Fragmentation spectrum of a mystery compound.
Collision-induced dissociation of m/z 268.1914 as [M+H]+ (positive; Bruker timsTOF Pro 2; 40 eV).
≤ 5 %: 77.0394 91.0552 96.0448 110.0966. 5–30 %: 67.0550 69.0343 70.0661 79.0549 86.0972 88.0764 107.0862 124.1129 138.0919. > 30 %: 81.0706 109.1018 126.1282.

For [M+H]+ the neutral molecule weighs 268.1914 - 1.0073 = 267.1841.
8 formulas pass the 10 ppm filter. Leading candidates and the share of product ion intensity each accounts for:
C8H25N7OS 0.0 ppm, 27%
C15H25NO3 +2.5 ppm, 100%
C13H22FN5 -6.7 ppm, 91%
C8H22FN7O2 +8.3 ppm, 28%
In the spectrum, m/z 69.0343 is attributed to C4H5O+ from C15H25NO3, which C13H22FN5 cannot reproduce.
Formula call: C15H25NO3 | +2.5 ppm | RDBE 4
Assigned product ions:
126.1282 C8H16N+, loss of C7H10O3
109.1018 C8H13+, loss of C7H13NO3
81.0706 C6H9+, loss of C9H17NO3
69.0343 C4H5O+, loss of C11H21NO2
67.0550 C5H7+, loss of C10H19NO3
Identified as rac-(2R,3S)-2-ethenyl-N-(2,2,5,5-tetramethyloxolan-3-yl)oxolane-3-carboxamide (C15H25NO3); SMILES: C=CC1OCCC1C(=O)NC1CC(C)(C)OC1(C)C
